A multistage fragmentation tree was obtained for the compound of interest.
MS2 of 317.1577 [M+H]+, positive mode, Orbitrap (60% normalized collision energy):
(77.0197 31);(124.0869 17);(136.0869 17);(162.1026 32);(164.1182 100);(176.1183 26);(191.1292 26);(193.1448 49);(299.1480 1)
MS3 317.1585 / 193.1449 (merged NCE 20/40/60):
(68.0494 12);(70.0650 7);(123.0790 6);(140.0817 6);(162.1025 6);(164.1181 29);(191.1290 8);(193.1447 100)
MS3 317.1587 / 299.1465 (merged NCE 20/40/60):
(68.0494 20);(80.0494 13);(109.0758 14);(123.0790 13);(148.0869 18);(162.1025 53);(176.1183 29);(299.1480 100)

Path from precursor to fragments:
C14H20F3N4O+, minus C4H3F3O gives C10H17N4+
C14H20F3N4O+, minus H2O gives C14H18F3N4+
1. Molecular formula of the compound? C14H19F3N4O
2. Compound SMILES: C(=O)(CCC(F)(F)F)N1CCCC(c2n[nH]c(C3CC3)n2)C1
